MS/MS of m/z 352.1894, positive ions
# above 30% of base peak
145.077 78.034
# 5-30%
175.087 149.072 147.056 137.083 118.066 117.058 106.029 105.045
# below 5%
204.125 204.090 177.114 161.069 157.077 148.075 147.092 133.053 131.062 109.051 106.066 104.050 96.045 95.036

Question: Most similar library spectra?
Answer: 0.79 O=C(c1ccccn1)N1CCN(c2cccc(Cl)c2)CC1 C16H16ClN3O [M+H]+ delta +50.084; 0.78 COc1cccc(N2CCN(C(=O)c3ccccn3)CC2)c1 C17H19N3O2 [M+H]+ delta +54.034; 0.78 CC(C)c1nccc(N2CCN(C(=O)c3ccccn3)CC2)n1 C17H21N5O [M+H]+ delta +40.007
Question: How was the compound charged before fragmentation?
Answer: [M+H]+
Question: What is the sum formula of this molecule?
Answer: C18H21N7O
Question: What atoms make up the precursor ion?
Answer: C18H22N7O+
Question: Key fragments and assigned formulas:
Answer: 175.087 C10H11N2O+; 149.072 C8H9N2O+; 145.077 C9H9N2+; 106.029 C6H4NO+; 78.034 C5H4N+
Question: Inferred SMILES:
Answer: c1cccc(C(=O)N2CCN(c3cc(CCC)nc4ncnn34)CC2)n1
Question: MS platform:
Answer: Bruker timsTOF Pro 2
Question: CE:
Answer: 60 eV
Question: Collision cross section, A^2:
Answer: 184.5
